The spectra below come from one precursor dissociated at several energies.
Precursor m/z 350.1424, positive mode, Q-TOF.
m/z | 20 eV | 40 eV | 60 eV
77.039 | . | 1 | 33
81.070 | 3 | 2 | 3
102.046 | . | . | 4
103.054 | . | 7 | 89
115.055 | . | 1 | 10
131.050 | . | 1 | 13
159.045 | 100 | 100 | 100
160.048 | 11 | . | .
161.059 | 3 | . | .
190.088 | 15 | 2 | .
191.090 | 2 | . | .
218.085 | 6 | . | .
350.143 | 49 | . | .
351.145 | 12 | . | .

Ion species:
[M+H]+
Assign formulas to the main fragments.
190.088 C11H12NO2+; 159.045 C10H7O2+; 131.050 C9H7O+; 115.055 C9H7+; 103.054 C8H7+; 77.039 C6H5+
What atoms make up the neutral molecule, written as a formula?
C18H23NO4S
Output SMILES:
C(=O)(c1oc2ccccc2c1C)N(C)C1CCCCC1S(C)(=O)=O
Best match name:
N-(2-methanesulfonylcyclohexyl)-N,3-dimethyl-1-benzofuran-2-carboxamide
